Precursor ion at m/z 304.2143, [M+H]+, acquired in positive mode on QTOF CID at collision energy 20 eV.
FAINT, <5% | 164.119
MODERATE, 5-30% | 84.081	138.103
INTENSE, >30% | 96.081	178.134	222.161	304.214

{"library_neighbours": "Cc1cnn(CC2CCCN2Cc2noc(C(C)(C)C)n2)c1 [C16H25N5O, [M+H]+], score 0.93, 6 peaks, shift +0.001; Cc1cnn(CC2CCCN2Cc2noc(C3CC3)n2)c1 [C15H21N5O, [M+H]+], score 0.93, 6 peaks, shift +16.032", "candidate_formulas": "C14H30N3O2P (-1.8 ppm), C16H25N5O (+3.7 ppm), C15H29NO5 (+8.1 ppm); 8 CHNOPSFCl formulas within 10 ppm", "formula": "C16H25N5O", "fragments": "222.161 C12H20N3O+; 178.134 C10H16N3+; 138.103 C7H12N3+; 96.081 C6H10N+; 84.081 C5H10N+", "smiles": "Cc1cnn(CC2CCCN2Cc2noc(CC(C)C)n2)c1"}
